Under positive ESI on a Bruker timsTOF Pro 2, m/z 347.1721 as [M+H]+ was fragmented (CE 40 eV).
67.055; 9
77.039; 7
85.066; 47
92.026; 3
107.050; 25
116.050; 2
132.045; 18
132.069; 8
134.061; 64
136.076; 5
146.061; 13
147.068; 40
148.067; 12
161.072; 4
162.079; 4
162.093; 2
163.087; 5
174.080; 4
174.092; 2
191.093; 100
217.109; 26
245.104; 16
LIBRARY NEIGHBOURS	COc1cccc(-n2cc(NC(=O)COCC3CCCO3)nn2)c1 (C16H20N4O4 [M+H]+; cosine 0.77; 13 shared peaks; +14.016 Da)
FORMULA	C17H22N4O4
FRAGMENTS	245.104 C12H13N4O2+; 217.109 C11H13N4O+; 191.093 C9H11N4O+; 147.068 C7H7N4+; 107.050 C7H7O+; 85.066 C5H9O+; 77.039 C6H5+; 67.055 C5H7+
SMILES	COc1cccc(-n2cc(NC(=O)C(C)OCC3CCCO3)nn2)c1
